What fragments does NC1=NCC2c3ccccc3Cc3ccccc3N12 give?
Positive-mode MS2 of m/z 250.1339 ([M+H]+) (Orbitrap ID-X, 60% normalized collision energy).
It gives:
91.054	76	C7H7+
104.049	20	C7H6N+
105.070	14	C8H9+
106.065	28	C7H8N+
115.054	35	C9H7+
116.062	12	C9H8+
117.057	19	C8H7N+
130.065	32	C9H8N+
131.060	84	C8H7N2+
146.071	17	C8H8N3+
178.078	18	C14H10+
179.086	17	C14H11+
193.089	100	C14H11N+
194.096	16	C14H12N+
206.096	25	C15H12N+
208.112	45	C15H14N+
216.081	16	C16H10N+
217.089	13	C16H11N+
232.099	13	C16H12N2+
250.133	74	C16H16N3+
